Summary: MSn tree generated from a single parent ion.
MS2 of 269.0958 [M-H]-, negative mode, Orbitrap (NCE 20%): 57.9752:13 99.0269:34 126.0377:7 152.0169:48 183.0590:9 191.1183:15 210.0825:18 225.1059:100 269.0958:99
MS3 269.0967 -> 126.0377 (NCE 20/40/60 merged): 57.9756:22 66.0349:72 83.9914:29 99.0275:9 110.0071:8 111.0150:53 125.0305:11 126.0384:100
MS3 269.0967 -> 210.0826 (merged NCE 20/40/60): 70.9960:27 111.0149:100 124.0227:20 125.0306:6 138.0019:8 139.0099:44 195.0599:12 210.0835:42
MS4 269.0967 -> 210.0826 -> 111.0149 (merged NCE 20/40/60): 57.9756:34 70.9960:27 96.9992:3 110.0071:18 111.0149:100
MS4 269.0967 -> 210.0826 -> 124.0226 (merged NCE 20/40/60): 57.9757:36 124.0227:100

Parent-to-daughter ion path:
C12H17N2O3S- -(C6H9NO3)-> C6H8NS-
C12H17N2O3S- -(C2H3O2)-> C10H14N2OS- -(C5H9NO)-> C5H5NS-
C12H17N2O3S- -(C2H3O2)-> C10H14N2OS- -(C4H8NO)-> C6H6NS-
Question: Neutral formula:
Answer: C12H18N2O3S
Question: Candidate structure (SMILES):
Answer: CCCN(CC(=O)O)C(=O)c1ncsc1C(C)C
